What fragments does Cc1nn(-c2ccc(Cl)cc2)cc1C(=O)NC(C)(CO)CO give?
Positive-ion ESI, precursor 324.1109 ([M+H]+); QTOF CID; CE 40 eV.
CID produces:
dominant: 219.032. intermediate: 150.011. minor: 128.062, 156.068, 178.007, 191.036, 218.048.
CCS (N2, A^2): 180.6
